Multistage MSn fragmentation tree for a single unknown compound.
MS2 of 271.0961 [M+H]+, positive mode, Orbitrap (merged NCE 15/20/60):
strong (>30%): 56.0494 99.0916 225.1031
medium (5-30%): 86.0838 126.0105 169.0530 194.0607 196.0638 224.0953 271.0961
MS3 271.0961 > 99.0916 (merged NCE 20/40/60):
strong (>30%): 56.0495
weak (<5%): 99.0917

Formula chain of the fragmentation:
C11H16ClN4O2+ -(C6H5ClN2O2)-> C5H11N2+
1. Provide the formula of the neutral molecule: C11H15ClN4O2
2. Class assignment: Pyridines and derivatives / Halopyridines
3. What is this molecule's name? Nitenpyram
4. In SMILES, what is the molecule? CCN(Cc1ccc(Cl)nc1)C(=C[N+](=O)[O-])NC
